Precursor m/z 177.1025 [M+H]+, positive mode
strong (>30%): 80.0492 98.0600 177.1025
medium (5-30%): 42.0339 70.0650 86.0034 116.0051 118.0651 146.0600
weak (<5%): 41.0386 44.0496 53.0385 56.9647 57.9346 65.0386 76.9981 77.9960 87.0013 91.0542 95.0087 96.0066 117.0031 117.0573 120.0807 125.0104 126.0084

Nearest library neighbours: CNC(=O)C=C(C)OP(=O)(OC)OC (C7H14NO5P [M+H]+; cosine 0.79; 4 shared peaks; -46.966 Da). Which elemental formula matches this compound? C10H12N2O. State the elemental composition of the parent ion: C10H13N2O+. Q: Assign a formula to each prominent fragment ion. 146.0600 C9H8NO+; 118.0651 C8H8N+; 98.0600 C5H8NO+; 91.0542 C7H7+; 80.0492 C5H6N+; 70.0650 C4H8N+; 42.0339 C2H4N+. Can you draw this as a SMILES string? CN1C(=O)CCC1c1cccnc1. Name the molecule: cotinine. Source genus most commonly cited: Nicotiana. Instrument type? Orbitrap ID-X, MSn scans merged into one pseudo-MS2. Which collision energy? stepped or merged NCE 20/40/45/60.
